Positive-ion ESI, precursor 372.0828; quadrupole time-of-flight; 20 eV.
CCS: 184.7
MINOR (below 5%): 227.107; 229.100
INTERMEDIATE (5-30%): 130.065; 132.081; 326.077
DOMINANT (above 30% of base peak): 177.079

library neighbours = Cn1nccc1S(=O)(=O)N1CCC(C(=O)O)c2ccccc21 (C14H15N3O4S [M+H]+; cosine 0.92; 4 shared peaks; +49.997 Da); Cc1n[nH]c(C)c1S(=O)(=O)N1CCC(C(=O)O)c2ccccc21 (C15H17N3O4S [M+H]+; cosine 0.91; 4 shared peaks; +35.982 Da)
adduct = [M+H]+
formula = C15H15F2N3O4S
fragments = 326.077 C14H14F2N3O2S+; 177.079 C10H11NO2+; 132.081 C9H10N+; 130.065 C9H8N+
neutral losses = CH2O2 (formic acid (or H2O + CO)) to 326.077
rdbe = 9
smiles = n1cc(S(=O)(=O)N2CCC(C(=O)O)c3ccccc32)cn1CC(F)F
